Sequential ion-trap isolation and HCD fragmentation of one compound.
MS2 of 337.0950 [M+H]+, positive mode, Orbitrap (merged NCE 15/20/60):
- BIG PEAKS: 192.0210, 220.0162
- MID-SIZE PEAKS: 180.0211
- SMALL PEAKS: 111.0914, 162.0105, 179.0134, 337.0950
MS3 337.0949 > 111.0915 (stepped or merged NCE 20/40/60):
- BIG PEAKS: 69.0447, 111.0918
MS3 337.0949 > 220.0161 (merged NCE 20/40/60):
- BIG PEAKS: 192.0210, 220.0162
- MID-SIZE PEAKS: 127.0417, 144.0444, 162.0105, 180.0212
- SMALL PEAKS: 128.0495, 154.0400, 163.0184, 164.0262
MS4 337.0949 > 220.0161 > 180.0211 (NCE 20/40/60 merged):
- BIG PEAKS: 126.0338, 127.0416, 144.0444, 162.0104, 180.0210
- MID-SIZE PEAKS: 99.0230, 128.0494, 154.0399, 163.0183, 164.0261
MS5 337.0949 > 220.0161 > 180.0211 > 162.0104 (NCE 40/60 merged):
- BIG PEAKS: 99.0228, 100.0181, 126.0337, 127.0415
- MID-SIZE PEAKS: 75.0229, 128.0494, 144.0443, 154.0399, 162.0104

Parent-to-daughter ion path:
C16H18ClN2O4+ -(C5H11NO2)-> C11H7ClNO2+ -(C2O)-> C9H7ClNO+ -(H2O)-> C9H5ClN+
FORMULA	C16H17ClN2O4
SMILES	N(CCCCC(=O)O)C(=O)COc1ccc(Cl)c2cccnc12
